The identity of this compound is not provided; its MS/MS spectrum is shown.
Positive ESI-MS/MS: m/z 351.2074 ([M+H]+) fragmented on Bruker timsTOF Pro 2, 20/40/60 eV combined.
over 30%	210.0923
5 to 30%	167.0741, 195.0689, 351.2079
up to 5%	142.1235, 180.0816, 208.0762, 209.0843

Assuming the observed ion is [M+H]+, M is 351.2074 - 1.0073 = 350.2001 Da.
Mass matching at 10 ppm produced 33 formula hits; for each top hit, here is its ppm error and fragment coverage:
C22H26N2O2 +2.0 ppm, 100%
C17H27ClN6 +4.4 ppm, 91%
C15H31FN4S2 +7.7 ppm, 92%
Annotation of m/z 142.1235 as C8H16NO+ requires C22H26N2O2; C15H31FN4S2 cannot supply it.
Assigned: C22H26N2O2; ppm error +2.0; rings + double bonds 11.
Assigned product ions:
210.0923 C14H12NO+, loss of C8H15NO
195.0689 C13H9NO+, loss of C9H18NO
167.0741 C12H9N+, loss of C10H18NO2
Substructures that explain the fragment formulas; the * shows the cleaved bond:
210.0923 *C(=O)c1ccccc1Nc1ccc(C)cc1
195.0689 *C(=O)c1ccccc1Nc1ccc(*)cc1
167.0741 *c1ccc(Nc2ccccc2*)cc1
Everything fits 4-methyl-N-(2-{7-oxa-2-azaspiro[4.5]decane-2-carbonyl}phenyl)aniline, C22H26N2O2, SMILES Cc1ccc(Nc2ccccc2C(=O)N2CCC3(CCCOC3)C2)cc1.
